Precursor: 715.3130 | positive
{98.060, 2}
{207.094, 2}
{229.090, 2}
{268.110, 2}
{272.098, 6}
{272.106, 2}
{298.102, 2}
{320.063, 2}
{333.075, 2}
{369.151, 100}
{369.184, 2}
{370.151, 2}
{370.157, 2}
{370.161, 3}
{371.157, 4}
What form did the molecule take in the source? [2M+Na]+. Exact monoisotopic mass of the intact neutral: 346.1617. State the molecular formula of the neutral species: C15H21F3N4O2. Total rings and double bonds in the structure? 6. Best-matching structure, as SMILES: CC(O)CNC(=O)NC1CCN(c2ccc(C(F)(F)F)cn2)CC1. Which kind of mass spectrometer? Bruker timsTOF Pro 2. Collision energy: 60 eV. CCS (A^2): 248.0.
